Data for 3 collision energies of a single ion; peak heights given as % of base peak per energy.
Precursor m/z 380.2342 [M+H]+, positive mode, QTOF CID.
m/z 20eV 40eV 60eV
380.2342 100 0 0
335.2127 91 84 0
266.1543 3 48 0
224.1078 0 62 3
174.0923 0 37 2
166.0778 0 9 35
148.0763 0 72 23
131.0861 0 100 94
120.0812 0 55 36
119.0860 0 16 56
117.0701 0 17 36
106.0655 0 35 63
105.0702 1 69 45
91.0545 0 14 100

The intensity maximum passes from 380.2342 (C23H30N3O2+) at low energy to 91.0545 (C7H7+) at high energy.
Formula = C23H29N3O2
Smiles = Cc1ccccc1C(C)CC(=O)Nc1cccc(CN2CCCC2C(N)=O)c1
Name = 1-({3-[3-(2-methylphenyl)butanamido]phenyl}methyl)pyrrolidine-2-carboxamide
